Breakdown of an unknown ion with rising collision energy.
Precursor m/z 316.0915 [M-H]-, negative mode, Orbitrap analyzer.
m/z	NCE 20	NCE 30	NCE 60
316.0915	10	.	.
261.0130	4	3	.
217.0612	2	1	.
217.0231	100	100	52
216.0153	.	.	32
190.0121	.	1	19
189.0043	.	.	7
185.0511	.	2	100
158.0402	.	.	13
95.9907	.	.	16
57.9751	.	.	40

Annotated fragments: 217.0231 C11H6FN2S-; 216.0153 C11H5FN2S-
What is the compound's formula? C16H16FN3OS
Structure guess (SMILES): CC(C)(C)NC(=O)c1csc2nc(-c3ccc(F)cc3)cn12
